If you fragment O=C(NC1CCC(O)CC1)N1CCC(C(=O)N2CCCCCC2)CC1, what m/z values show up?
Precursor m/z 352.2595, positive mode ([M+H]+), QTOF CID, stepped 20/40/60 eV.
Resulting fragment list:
+++, above 30% of base peak at m/z 194.1546, 237.1602, 352.2597.
++, 5-30% at m/z 84.0810, 98.0969, 100.1128, 112.0764, 126.0923, 211.1808.
+, below 5% at m/z 81.0699, 83.0857, 94.0654.
